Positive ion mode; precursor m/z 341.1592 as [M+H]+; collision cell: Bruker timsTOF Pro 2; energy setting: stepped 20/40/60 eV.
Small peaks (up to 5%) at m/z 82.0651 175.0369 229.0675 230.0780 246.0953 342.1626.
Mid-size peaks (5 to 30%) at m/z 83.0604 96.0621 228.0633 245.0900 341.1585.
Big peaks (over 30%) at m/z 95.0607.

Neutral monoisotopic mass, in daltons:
340.1511
What's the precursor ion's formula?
C16H20F3N4O+
Can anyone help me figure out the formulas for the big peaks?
245.0900 C11H12F3N2O+, 228.0633 C11H9F3NO+, 95.0607 C5H7N2+, 83.0604 C4H7N2+
Which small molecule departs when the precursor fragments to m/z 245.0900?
C5H8N2
So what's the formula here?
C16H19F3N4O
What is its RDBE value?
8
Predicted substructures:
secondary amine, aniline nitrogen, benzene ring, pyrrolidine, pyrazole, trifluoromethyl
Which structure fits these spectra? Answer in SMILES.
Cn1nccc1CNC1CCN(c2cccc(OC(F)(F)F)c2)C1
